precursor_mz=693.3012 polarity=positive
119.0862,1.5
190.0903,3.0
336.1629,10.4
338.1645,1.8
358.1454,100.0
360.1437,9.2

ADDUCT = [2M+Na]+
FORMULA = C18H25NO3S
SMILES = CCc1cccc(CC(=O)N2CCCS(=O)(=O)CC2C2CC2)c1
NAME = 3-cyclopropyl-4-[2-(3-ethylphenyl)acetyl]-1lambda6,4-thiazepane-1,1-dione
INSTRUMENT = Bruker timsTOF Pro 2
COLLISION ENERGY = 20/40/60 eV combined
CCS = 248.1
